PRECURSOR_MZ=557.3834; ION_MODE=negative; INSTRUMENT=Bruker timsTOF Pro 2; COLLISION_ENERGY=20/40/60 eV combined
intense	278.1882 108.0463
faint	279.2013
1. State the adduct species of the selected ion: [2M-H]-
2. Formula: C15H25N3O2
3. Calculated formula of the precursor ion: C30H49N6O4-
4. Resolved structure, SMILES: C(CC(C)C)(CN(C)C)NC(=O)c1cc(C)cc(O)n1
